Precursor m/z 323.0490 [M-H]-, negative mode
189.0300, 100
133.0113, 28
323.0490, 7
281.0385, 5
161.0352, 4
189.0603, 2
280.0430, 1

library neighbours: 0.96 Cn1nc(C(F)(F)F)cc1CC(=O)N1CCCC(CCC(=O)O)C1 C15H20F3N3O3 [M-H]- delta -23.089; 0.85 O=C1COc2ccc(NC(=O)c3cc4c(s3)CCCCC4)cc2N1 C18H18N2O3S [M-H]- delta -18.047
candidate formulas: C18H5FN6 (+0.9 ppm), C17H12N2O3S (-1.8 ppm), C15H6F2N6O (-2.6 ppm); 48 CHNOPSFCl formulas within 5 ppm
formula: C17H12N2O3S
smiles: O=C1COc2ccc(NC(=O)c3cc4ccccc4s3)cc2N1
instrument: Orbitrap ID-X
collision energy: NCE 30
